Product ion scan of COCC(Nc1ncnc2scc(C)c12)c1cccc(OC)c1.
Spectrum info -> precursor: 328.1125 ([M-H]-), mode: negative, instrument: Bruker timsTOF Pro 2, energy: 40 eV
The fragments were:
m=163.0337;h=100
m=280.0553;h=94
m=296.0868;h=24
m=281.0631;h=14
m=268.0548;h=9
m=118.0298;h=6
m=132.0455;h=4
m=266.0393;h=3
m=253.0685;h=3
